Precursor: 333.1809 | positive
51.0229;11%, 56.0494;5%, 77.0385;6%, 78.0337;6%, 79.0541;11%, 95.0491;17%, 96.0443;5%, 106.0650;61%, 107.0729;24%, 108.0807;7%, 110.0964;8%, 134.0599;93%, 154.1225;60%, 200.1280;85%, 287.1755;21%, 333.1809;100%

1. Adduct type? [M+H]+
2. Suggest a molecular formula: C18H24N2O4
3. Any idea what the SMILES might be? Cc1ccncc1CC(=O)N1CCC(C2CCC(C(=O)O)O2)CC1
4. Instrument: Orbitrap ID-X, MSn scans merged into one pseudo-MS2
5. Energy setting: merged NCE 20/40/45/60
